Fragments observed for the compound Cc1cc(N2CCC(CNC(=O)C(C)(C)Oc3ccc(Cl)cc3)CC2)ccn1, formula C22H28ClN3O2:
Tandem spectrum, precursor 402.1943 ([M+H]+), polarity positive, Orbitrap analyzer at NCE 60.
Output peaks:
mz = [175.123, 204.150, 121.076, 189.139, 274.192, 135.092, 216.150, 122.084, 232.145, 109.076, 93.057, 134.084, 136.099, 147.091, 246.196, 108.068]
ab = [100, 47, 41, 37, 28, 11, 10, 6, 5, 4, 3, 3, 3, 2, 2, 2]
